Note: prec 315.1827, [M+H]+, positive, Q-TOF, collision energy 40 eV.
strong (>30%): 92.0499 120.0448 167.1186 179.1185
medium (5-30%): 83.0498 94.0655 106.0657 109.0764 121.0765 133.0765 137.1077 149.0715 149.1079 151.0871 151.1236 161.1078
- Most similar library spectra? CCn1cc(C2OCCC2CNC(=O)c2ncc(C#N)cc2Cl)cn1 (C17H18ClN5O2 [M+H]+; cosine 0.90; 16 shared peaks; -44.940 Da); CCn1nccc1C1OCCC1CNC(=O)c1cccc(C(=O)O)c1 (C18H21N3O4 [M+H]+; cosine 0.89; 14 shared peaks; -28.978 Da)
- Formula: C17H22N4O2
- Top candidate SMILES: CCn1cc(C2OCCC2CNC(=O)c2cccnc2C)cn1
